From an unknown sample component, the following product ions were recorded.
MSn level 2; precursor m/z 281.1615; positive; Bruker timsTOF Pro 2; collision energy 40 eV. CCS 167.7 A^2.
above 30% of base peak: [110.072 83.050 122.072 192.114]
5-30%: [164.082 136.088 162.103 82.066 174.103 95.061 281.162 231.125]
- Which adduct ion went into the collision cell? [M+H]+
- What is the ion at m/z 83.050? C5H7O+
- What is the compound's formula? C13H20N4O3
- how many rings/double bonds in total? 6
- What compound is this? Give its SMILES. COCC(=O)NC1CCOCC1Nc1ccnc(C)n1
